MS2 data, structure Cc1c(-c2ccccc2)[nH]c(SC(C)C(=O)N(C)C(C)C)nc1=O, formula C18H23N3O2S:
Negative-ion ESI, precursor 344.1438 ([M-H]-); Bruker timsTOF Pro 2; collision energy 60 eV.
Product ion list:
{"productMz": [183.056, 217.044, 209.073, 185.071, 86.991, 215.026, 185.076, 187.084, 243.066, 243.072, 243.058, 211.043],
 "rel": [100, 67, 56, 54, 12, 7, 7, 5, 4, 4, 3, 3]}
Ion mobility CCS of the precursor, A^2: 189.4
